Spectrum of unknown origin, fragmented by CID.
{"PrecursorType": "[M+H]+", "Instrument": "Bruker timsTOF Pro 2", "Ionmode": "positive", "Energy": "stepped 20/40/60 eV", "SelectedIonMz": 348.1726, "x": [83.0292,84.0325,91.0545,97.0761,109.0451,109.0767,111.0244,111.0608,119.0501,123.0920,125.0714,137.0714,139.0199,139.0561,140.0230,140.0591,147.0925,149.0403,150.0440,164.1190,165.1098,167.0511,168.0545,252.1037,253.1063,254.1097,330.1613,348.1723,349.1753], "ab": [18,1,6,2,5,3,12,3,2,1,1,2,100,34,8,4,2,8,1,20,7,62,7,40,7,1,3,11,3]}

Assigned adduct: [M+H]+. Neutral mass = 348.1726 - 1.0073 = 347.1653 Da.
10 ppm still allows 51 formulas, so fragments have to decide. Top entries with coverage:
C11H22FN9OS +0.3 ppm, 94%
C18H22FN3O3 +2.3 ppm, 95%
C11H19F2N9O2 +6.8 ppm, 95%
The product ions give C18H22FN3O3 and C11H19F2N9O2 the same support; formula: C18H22FN3O3 (+2.3 ppm, RDBE 9).
Assign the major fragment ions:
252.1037 C13H15FNO3+, loss of C5H8N2
167.0511 C9H8FO2+, loss of C9H15N3O
149.0403 C9H6FO+, loss of C9H17N3O2
139.0561 C8H8FO+, loss of C10H15N3O2
139.0199 C7H4FO2+, loss of C11H19N3O
111.0244 C6H4FO+, loss of C12H19N3O2
83.0292 C5H4F+, loss of C13H19N3O3
The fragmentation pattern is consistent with CCOc1c(F)cccc1C(=O)NC1CCOC1c1cnn(C)c1C, formula C18H22FN3O3.
